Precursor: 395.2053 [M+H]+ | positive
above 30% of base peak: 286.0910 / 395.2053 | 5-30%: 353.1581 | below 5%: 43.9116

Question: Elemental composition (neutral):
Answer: C20H25F3N4O
Question: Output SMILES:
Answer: CC(C)n1c(N2CC3CN(C(=O)CCC(F)(F)F)CC3C2)nc2ccccc21
Question: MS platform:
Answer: Orbitrap ID-X
Question: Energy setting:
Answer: NCE 20
